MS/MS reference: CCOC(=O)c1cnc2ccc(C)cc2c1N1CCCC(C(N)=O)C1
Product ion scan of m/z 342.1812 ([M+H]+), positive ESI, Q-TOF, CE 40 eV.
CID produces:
(144.081, 8)
(159.092, 15)
(171.092, 12)
(225.139, 14)
(270.161, 100)
(314.150, 8)
(342.181, 16)
CCS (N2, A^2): 180.2
